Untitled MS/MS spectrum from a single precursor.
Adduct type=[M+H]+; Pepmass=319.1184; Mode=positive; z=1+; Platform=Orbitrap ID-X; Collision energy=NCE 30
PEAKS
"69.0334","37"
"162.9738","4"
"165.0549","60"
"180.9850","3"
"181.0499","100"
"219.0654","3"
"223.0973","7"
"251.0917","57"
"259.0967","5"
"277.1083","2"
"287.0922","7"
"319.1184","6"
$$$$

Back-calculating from [M+H]+, 319.1184 - 1.0073 yields a neutral mass of 318.1111 Da.
Filtering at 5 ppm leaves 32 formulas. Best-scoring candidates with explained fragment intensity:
C10H18N6O4S +0.3 ppm, 97%
C8H20FN4O6P +2.1 ppm, 98%
C17H18O6 +2.5 ppm, 98%
C15H20F2O3S +3.1 ppm, 98%
Candidate C17H18O6 preferred (+2.5 ppm, RDBE 9); candidates such as C15H20F2O3S achieve the same coverage only with more heteroatom kinds.
Assigned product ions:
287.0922 C16H15O5+, loss of methanol (CH4O)
259.0967 C15H15O4+, loss of C2H4O2
251.0917 C13H15O5+, loss of C4H4O
223.0973 C12H15O4+, loss of C5H4O2
181.0499 C9H9O4+, loss of C8H10O2
165.0549 C9H9O3+, loss of C8H10O3
69.0334 C4H5O+, loss of C13H14O5
Substructures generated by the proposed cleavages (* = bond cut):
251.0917 *C=C(OC)C1(*)Oc2cc(OC)cc(OC)c2C1=O
223.0973 *C(C)C1(*)Oc2cc(OC)cc(OC)c2C1=O
69.0334 *C(=O)CC(*)C
Record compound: Dechlorogriseofulvin [C17H18O6] COC1=CC(=O)CC(C)C12Oc1cc(OC)cc(OC)c1C2=O
What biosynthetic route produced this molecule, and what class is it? Polyketides / Aromatic polyketides
